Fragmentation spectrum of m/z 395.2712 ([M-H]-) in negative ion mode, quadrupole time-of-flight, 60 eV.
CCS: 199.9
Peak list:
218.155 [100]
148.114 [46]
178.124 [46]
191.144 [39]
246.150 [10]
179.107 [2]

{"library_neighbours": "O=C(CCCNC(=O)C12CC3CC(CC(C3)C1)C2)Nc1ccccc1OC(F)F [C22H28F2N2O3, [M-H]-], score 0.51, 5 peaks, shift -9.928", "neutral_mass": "396.2777", "formula": "C25H36N2O2", "fragments": "246.150 C15H20NO2-, 218.155 C14H20NO-, 191.144 C13H19O-, 178.124 C11H16NO-, 148.114 C10H14N-", "rdbe": "9", "smiles": "Cc1cccc(C(C)C)c1NC(=O)CCCNC(=O)C12CC3CC(CC(C3)C1)C2"}
